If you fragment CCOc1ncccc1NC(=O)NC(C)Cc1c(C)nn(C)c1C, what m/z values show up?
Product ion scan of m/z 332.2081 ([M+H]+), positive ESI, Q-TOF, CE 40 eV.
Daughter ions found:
strong (>30%): 151.1237
medium (5-30%): 123.0923 111.0558 194.1294 109.0763 137.0350
weak (<5%): 95.0734 93.0452 136.0996 222.1600 196.1814 111.0918 139.0878
Ion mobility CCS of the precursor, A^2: 177.5
